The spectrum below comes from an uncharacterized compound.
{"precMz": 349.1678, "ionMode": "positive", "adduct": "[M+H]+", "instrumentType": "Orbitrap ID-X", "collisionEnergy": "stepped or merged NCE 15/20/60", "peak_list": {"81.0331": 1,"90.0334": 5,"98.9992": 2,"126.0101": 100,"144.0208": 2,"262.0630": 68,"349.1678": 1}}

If [M+H]+ is correct, the neutral compound is 349.1678 - 1.0073 = 348.1605 Da.
Q: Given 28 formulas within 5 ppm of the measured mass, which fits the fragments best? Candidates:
C19H25ClN2O2 +0.2 ppm, 100%
C18H25N2O3P +0.7 ppm, 100%
C14H22F2N4O4 -1.1 ppm, 100%
Equally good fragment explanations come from C19H25ClN2O2 and C18H25N2O3P. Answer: C19H25ClN2O2, with +0.2 ppm error and RDBE 8.
Explained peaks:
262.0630 C14H13ClNO2+, loss of C5H13N
126.0101 C6H5ClN+, loss of C13H21NO2
90.0334 C6H4N+, loss of C13H22ClNO2
Which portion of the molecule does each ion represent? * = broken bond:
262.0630 *Cc1ccc(OCc2ccc(Cl)nc2)c(OC)c1
126.0101 *Cc1ccc(Cl)nc1
90.0334 *Cc1ccc(*)nc1
Identification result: N-{4-[(6-chloro-3-pyridinyl)methoxy]-3-methoxybenzyl}-N-pentylamine (C19H25ClN2O2) with SMILES CCCCCNCc1ccc(OCc2ccc(Cl)nc2)c(OC)c1.
